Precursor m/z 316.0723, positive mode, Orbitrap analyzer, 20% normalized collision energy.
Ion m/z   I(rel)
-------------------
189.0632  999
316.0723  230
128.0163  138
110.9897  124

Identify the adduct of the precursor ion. [M+H]+. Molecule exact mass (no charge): 315.0653. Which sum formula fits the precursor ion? C13H13F3N3OS+. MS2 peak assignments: 189.0632 C8H8F3N2+, 128.0163 C5H6NOS+, 110.9897 C5H3OS+. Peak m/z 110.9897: C5H3OS+. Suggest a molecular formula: C13H12F3N3OS. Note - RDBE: 8. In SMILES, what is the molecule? Cc1cc(C(F)(F)F)nc(CCNC(=O)c2ccsc2)n1.
